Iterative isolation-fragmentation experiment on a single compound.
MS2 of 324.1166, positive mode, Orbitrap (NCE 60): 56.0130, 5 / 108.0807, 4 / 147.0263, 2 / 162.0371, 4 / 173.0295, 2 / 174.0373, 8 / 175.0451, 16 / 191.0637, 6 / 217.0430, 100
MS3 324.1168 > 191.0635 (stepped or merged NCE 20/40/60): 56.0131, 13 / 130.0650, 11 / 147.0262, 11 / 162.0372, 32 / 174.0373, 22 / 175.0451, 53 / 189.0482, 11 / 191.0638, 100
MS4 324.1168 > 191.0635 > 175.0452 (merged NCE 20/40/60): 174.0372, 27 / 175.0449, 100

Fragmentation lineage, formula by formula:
C18H18N3OS+ -(C8H7NO)-> C10H11N2S+ -(H2N)-> C10H9NS+
Adduct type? [M+H]+. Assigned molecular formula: C18H17N3OS. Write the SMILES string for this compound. O=C(NCc1cncc(-c2ccsc2)c1)Nc1cccc(C)c1.
